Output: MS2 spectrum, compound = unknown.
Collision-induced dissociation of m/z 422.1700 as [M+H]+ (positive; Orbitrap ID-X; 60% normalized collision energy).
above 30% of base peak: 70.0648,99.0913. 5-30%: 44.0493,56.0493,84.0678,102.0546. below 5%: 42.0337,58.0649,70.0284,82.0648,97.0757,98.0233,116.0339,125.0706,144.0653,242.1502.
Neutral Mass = 421.1629
Precursor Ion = C18H25ClN7O3+
Fragments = 99.0913 C5H11N2+, 70.0648 C4H8N+, 56.0493 C3H6N+
Formula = C18H24ClN7O3
Rdbe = 10
Groups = ester, tertiary amine, urea, benzene ring, piperazine, aryl chloride
Smiles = C1CN(C(=O)NCCC(=O)OCC)CCN1Cc1nnnn1-c1ccc(Cl)cc1
